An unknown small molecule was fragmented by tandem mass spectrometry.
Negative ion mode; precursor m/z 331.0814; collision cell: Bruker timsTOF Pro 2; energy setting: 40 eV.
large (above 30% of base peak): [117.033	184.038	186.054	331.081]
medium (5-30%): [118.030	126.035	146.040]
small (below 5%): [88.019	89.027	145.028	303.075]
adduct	[M-H]-
neutral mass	332.0885
precursor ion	C16H10F3N4O-
fragments	186.054 C9H7F3N-, 184.038 C9H5F3N-, 146.040 C9H5FN-, 145.028 C7H4F3-, 126.035 C9H4N-
formula	C16H11F3N4O
rdbe	12
groups	amide, benzene ring, trifluoromethyl
smiles	FC(F)(F)c1cccc2c1CCN2C(=O)c1ccc2[nH]nnc2c1
